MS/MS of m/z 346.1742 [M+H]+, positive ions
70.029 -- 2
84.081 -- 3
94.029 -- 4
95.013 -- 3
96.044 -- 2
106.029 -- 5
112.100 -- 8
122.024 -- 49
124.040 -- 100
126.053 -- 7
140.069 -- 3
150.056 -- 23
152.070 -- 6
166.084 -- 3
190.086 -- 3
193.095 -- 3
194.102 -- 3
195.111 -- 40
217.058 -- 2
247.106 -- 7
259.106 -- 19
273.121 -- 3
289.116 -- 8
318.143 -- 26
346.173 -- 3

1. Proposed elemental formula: C16H22F3N3O2
2. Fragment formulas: 318.143 C14H19F3N3O2+, 195.111 C8H14F3N2+, 150.056 C8H8NO2+, 124.040 C6H6NO2+, 122.024 C6H4NO2+
3. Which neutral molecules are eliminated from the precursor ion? C2H4 (ethylene) to 318.143
4. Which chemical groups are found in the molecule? amide; tertiary amine; pyridine; trifluoromethyl
5. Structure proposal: CCOc1ccc(C(=O)N2CCN(CC(F)(F)F)CC(C)C2)cn1
6. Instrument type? Bruker timsTOF Pro 2
7. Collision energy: 40 eV
8. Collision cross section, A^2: 176.6
